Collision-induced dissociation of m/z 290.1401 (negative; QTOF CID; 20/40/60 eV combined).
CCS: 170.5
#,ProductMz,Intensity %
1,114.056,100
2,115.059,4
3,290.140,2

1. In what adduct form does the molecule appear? [M-H]-
2. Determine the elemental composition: C16H21NO4
3. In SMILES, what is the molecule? C(=O)(Cc1ccccc1OC(C)C)N1CCCC1C(=O)O
